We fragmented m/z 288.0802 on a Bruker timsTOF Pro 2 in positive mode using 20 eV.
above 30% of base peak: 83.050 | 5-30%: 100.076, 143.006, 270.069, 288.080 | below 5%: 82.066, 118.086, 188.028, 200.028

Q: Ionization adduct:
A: [M+H]+
Q: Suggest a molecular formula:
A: C13H15ClFNO3
Q: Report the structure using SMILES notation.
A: O=C(Cc1c(F)cccc1Cl)NCC1(O)CCOC1
